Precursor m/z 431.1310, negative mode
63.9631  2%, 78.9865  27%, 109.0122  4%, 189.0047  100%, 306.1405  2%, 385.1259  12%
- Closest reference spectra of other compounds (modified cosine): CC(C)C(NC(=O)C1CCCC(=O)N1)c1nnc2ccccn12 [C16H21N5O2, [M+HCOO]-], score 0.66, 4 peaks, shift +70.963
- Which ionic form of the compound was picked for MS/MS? [M+HCOO]-
- So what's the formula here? C17H26N2O4S2
- Fragment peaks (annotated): 385.1259 C17H25N2O4S2-; 189.0047 C7H9O2S2-; 109.0122 C6H5S-; 78.9865 CH3O2S-
- RDB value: 6
- Connectivity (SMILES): Cc1sc(C(=O)NC2CCC(=O)NC2C(C)(C)C)cc1CS(C)(=O)=O
- MS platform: Bruker timsTOF Pro 2
- CE: 40 eV
- CCS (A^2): 201.6
